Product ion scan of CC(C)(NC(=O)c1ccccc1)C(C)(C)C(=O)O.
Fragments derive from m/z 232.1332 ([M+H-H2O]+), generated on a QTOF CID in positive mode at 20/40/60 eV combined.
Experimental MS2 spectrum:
strong (>30%): 77.038 105.034 162.092
medium (5-30%): 232.133
weak (<5%): 122.060
Ion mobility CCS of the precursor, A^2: 151.5
